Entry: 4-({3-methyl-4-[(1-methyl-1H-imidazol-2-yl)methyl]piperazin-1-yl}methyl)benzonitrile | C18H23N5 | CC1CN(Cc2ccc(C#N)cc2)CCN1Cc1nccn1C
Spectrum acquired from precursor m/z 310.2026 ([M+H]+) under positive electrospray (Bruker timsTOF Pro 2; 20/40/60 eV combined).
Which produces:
m/e          I            ion
--------------------------------------
310.203      32           C18H24N5+
228.150      40           C14H18N3+
213.127      15           C13H15N3+
185.108      3            C12H13N2+
171.092      8            C11H11N2+
116.050      23           C8H6N+
112.100      3            C6H12N2+
97.077       15           C5H9N2+
95.061       100          C5H7N2+
89.039       2            C7H5+
84.081       3            C5H10N+
CCS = 180.2
